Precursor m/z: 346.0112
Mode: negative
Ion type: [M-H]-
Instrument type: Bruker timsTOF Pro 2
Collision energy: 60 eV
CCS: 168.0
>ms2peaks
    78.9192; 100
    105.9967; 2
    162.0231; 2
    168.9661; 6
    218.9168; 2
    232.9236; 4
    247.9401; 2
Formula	C13H18BrNO3S
Smiles	Cc1cc(Br)ccc1S(=O)(=O)NC(C)C1CCOC1
